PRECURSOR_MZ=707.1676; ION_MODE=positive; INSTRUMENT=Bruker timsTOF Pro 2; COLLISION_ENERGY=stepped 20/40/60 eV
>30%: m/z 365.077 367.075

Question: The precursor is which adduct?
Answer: [2M+Na]+
Question: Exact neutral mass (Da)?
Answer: 342.0884
Question: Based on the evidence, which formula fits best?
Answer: C17H15ClN4O2
Question: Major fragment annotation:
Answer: 365.077 C17H15ClN4NaO2+
